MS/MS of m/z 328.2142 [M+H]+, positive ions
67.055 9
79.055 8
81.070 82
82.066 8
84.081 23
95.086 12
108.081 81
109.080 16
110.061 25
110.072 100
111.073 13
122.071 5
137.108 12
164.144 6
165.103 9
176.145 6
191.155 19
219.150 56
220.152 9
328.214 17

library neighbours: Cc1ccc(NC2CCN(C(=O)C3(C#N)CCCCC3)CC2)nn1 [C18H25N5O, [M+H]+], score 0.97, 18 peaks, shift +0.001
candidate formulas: C16H30N3O2P (-2.0 ppm), C18H25N5O (+3.1 ppm), C18H33NS2 (+4.5 ppm), C10H29N7O3S (+5.1 ppm); 16 CHNOPSFCl formulas within 10 ppm
formula: C18H25N5O
fragments: 219.150 C13H19N2O+, 191.155 C12H19N2+, 110.072 C5H8N3+, 110.061 C6H8NO+, 108.081 C7H10N+, 95.086 C7H11+, 84.081 C5H10N+, 81.070 C6H9+
diagnostic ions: 84.081 = tetrahydropyridinium (piperidine type)
rdbe: 9
smiles: CN(c1cccnn1)C1CCN(C(=O)C2(C#N)CCCCC2)CC1
instrument: Bruker timsTOF Pro 2
collision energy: 40 eV
ccs: 179.0
